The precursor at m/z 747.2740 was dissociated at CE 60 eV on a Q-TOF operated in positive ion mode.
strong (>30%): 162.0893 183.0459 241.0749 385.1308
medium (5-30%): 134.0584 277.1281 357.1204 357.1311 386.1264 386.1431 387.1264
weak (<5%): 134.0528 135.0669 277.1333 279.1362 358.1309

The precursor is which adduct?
[2M+Na]+
Formula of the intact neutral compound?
C17H22N4O3S
What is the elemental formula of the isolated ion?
C34H44N8NaO6S2+
Annotated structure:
C1(NC(=O)Cn2cc(-c3ccccc3)nn2)CCCCC1S(C)(=O)=O
